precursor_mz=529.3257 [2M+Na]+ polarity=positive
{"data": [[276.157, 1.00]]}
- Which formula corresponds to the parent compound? C14H23NO3
- Product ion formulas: 276.157 C14H23NNaO3+
- Which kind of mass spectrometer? Bruker timsTOF Pro 2
- CE: 20 eV
- Collision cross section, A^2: 231.6
